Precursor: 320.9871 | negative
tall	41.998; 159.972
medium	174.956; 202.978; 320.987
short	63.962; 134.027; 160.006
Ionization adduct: [M-H]-
Top-ranked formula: C11H12Cl2N2O3S
State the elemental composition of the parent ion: C11H11Cl2N2O3S-
Main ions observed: 202.978 C7H5Cl2N2O-, 159.972 C6H4Cl2N-, 134.027 C4H8NO2S-, 41.998 CNO-
Which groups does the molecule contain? sulfone, urea, benzene ring, aryl chloride
What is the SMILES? O=C(Nc1ccc(Cl)c(Cl)c1)NC1CCS(=O)(=O)C1
MS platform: Orbitrap ID-X
CE: 20% (normalized)
